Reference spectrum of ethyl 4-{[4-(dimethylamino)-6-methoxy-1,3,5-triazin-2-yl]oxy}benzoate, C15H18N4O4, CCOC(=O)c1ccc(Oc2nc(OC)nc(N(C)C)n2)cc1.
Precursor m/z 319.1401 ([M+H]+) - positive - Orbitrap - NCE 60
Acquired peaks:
intense: 71.0602 85.0759 96.0555 191.0813
moderate: 65.0385 [C5H5+] 83.0238 120.0443 146.0235 163.0263 171.0876 [C6H11N4O2+] 176.0580 178.0498 189.0294 291.1089 [C13H15N4O4+]
faint: 58.0287 72.0443 121.0283 [C7H5O2+] 149.0345 150.0548
